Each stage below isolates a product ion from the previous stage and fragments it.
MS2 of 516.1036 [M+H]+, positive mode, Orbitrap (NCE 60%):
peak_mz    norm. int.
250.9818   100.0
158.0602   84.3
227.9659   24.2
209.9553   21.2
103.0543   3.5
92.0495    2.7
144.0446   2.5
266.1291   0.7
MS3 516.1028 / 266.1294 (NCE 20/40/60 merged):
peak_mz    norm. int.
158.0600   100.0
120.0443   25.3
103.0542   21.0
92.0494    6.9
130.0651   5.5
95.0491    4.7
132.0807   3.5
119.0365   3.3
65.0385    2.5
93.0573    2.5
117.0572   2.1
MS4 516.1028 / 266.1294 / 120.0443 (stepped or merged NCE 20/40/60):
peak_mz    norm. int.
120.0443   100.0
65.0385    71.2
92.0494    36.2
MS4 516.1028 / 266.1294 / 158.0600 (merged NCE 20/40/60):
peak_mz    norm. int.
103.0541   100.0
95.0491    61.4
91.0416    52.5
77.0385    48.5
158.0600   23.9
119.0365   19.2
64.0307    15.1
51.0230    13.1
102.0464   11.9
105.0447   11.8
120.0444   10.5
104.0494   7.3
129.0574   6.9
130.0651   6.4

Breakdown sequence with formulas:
C26H23BrN5O2+, minus C10H7BrN2O gives C16H16N3O+, minus C9H10N2 gives C7H6NO+
C26H23BrN5O2+, minus C10H7BrN2O gives C16H16N3O+, minus C6H8N2 gives C10H8NO+
Which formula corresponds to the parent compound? C26H22BrN5O2. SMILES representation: C#CCN(Cc1cc2c(=O)nc(C)[nH]c2cc1Br)c1ccc(C(=O)NCc2cccnc2)cc1.
